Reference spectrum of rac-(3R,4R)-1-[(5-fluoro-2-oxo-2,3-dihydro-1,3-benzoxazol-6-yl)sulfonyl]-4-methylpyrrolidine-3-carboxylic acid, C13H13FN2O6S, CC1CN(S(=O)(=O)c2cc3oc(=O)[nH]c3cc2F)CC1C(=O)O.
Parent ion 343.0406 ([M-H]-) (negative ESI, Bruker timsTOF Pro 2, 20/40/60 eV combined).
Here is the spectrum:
132.0098/9%
133.0168/13% <C7H3NO2->
149.0117/3%
151.0076/48%
152.0151/29% <C7H3FNO2->
196.9781/4% <C7H3NO4S->
215.9769/5% <C7H3FNO4S->
230.9890/4% <C7H4FN2O4S->
231.0771/3%
279.0455/7%
299.0520/28% <C12H12FN2O4S->
343.0411/100% <C13H12FN2O6S->
